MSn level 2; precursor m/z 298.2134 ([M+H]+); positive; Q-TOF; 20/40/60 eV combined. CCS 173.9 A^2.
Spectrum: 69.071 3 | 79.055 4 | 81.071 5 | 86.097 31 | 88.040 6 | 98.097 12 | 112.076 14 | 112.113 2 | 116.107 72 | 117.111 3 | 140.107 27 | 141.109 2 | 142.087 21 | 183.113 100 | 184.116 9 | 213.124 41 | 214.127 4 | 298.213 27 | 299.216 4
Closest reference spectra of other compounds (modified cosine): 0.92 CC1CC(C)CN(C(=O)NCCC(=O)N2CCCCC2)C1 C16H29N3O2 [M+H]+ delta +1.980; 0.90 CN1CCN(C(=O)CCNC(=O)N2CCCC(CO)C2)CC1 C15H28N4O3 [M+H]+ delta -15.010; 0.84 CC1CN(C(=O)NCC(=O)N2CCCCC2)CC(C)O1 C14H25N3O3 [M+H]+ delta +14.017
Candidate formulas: C15H27N3O3 (+3.0 ppm), C13H24FN7 (-5.4 ppm), C15H27F4N (-6.2 ppm), C8H24FN9O2 (+8.2 ppm); 11 CHNOPSFCl formulas within 10 ppm
Assigned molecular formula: C15H27N3O3
Annotate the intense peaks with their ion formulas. 213.124 C10H17N2O3+, 183.113 C9H15N2O2+, 116.107 C6H14NO+
Losses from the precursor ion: C5H11N (piperidine) to 213.124
Tentative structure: O=C(CCNC(=O)N1CCCC(CO)C1)N1CCCCC1
